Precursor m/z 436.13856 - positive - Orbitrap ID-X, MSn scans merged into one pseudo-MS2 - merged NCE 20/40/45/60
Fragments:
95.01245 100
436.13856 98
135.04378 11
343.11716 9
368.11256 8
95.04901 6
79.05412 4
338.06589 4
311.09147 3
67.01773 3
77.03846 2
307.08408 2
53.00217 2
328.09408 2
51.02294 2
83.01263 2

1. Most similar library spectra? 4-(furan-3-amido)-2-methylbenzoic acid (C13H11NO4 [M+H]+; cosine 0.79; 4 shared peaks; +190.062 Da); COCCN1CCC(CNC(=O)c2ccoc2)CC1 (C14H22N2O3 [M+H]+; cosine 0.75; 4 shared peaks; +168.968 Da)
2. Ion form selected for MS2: [M+H]+
3. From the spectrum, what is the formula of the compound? C24H21NO7
4. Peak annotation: 368.11256 C20H18NO6+; 135.04378 C8H7O2+; 95.01245 C5H3O2+
5. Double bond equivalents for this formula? 15
6. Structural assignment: COc1cc(-c2c(NC(=O)c3ccco3)oc3c(C)cccc3c2=O)cc(OC)c1OC
